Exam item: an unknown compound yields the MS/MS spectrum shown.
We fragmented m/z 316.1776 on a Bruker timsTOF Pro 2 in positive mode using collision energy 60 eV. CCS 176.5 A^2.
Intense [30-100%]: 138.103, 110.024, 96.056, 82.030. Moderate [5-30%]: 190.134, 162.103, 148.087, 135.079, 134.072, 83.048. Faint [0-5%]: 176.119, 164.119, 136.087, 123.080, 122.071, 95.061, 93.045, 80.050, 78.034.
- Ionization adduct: [M+H]+
- Which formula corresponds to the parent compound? C16H21N5O2
- Which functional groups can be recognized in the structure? amide, pyrrolidine
- Write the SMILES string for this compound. Cc1cc(C(=O)N2CCCC2c2nnc3n2CCCCC3)on1
